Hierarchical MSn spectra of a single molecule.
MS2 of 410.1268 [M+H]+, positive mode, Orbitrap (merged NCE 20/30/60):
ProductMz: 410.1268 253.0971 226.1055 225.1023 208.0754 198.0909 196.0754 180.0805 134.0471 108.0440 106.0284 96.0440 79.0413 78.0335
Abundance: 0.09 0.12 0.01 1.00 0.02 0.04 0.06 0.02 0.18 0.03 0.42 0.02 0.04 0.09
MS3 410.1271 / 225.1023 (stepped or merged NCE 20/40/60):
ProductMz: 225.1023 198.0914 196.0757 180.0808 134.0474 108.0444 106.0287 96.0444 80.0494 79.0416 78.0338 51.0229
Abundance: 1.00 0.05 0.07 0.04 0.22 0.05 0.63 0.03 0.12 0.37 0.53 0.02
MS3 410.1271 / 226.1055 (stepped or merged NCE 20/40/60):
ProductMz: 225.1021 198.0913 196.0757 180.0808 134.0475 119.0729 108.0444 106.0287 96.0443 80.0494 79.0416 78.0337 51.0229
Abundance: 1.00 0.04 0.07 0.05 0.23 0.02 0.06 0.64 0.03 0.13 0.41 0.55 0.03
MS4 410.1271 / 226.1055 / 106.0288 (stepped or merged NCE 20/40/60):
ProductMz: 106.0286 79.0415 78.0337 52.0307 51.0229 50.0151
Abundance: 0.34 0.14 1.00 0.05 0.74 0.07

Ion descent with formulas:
C22H21ClN3O3+, minus C8H8ClNO2 gives C14H13N2O+
{"formula": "C22H20ClN3O3", "smiles": "COc1ccc(NC(=O)C(Cc2ccccc2)NC(=O)c2cccnc2)cc1Cl"}
